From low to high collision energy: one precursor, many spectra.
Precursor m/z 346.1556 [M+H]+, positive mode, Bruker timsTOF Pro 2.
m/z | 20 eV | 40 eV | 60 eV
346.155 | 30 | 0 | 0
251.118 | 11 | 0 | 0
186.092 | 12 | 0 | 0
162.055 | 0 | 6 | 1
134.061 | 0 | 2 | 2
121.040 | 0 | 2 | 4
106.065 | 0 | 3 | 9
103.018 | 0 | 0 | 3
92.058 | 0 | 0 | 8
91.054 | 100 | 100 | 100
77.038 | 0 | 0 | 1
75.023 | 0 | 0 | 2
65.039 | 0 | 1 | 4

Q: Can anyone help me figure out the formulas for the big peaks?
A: 251.118 C16H15N2O+, 91.054 C7H7+
Q: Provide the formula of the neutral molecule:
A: C21H19N3O2
Q: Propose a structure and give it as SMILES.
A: CNC(=O)c1cccc(C(=O)N(Cc2ccccc2)c2ccncc2)c1
